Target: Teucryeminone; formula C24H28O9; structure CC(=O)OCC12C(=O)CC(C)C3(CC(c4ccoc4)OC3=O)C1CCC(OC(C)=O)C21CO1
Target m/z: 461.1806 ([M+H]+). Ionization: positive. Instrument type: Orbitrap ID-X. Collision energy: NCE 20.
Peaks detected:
401.160   951
371.149   118
359.150   348
341.139   733
329.139   137
323.128   214
313.144   198
311.129   1000
295.134   205
265.123   438
249.128   104
237.128   113
217.087   127
215.107   173
95.049   146
81.033   130
